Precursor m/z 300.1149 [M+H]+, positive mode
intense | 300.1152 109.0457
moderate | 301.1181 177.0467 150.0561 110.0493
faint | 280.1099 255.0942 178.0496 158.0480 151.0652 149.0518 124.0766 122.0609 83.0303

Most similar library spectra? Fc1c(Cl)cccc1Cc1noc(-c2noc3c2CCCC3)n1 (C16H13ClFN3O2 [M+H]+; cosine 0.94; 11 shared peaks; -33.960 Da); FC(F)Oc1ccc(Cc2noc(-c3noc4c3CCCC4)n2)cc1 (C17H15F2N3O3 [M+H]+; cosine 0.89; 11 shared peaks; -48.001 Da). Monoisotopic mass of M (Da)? 299.1070. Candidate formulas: C16H14FN3O2 (+2.1 ppm), C9H11F2N9O (+7.2 ppm), C12H20ClF2NO3 (-7.9 ppm); 32 CHNOPSFCl formulas within 10 ppm. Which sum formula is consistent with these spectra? C16H14FN3O2. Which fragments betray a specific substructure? 109.0457 = fluorobenzyl. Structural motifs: benzene ring, aryl fluoride. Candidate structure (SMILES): Fc1ccccc1Cc1noc(-c2noc3c2CCCC3)n1. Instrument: Bruker timsTOF Pro 2. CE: 20 eV. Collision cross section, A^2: 168.0.
